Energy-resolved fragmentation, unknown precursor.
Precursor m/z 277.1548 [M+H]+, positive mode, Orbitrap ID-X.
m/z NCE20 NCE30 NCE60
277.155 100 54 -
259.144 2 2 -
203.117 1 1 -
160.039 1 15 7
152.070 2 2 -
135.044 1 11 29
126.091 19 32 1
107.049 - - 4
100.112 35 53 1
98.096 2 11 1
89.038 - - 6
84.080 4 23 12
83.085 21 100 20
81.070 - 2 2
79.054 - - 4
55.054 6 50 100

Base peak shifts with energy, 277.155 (C15H21N2O3+) first, then 55.054 (C4H7+) at the top of the ramp.
FRAGMENTS	160.039 C9H6NO2+; 135.044 C8H7O2+; 126.091 C7H12NO+; 100.112 C6H14N+; 98.096 C6H12N+; 84.080 C5H10N+; 83.085 C6H11+; 55.054 C4H7+
FORMULA	C15H20N2O3
SMILES	CC1(C)CCCN1C(=O)NCc1cccc(C(=O)O)c1
